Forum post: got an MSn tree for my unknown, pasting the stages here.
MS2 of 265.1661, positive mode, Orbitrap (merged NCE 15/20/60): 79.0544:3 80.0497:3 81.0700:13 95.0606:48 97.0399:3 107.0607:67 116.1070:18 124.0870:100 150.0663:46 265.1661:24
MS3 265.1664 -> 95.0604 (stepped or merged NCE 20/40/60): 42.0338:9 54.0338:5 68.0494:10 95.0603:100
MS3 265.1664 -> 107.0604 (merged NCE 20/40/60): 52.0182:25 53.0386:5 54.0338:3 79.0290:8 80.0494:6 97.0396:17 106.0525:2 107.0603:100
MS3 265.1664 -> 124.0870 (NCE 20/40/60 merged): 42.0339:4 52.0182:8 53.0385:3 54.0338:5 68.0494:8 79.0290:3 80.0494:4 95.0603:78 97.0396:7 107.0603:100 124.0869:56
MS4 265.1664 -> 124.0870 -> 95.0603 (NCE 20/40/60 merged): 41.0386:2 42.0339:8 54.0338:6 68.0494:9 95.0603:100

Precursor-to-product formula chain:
C13H21N4O2+ -(C8H14N2O2)-> C5H7N2+
C13H21N4O2+ -(C7H14N2O2)-> C6H7N2+
C13H21N4O2+ -(C7H11NO2)-> C6H10N3+ -(CH3N)-> C5H7N2+
{"adduct": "[M+H]+", "formula": "C13H20N4O2", "smiles": "O=C(NCCc1cnccn1)NC1CCC(O)CC1"}
